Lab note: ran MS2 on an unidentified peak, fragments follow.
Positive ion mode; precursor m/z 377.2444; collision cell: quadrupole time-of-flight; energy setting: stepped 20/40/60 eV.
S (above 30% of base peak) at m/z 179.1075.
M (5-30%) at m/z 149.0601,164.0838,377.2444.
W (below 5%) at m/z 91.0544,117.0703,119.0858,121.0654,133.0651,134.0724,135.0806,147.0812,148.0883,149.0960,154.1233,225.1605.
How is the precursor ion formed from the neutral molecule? [M+H]+
Exact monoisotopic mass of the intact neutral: 376.2362
Product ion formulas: 179.1075 C11H15O2+, 164.0838 C10H12O2+, 154.1233 C9H16NO+, 149.0601 C9H9O2+, 148.0883 C10H12O+
Looking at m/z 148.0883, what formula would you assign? C10H12O+
What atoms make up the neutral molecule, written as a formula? C21H32N2O4
Substructure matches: amide, methoxy, tertiary amine, benzene ring, morpholine
What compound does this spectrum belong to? N-[1-(4,5-dimethoxy-2-methylphenyl)ethyl]-2-{6-oxa-9-azaspiro[4.5]decan-9-yl}acetamide
Please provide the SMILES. COc1cc(C)c(C(C)NC(=O)CN2CCOC3(CCCC3)C2)cc1OC
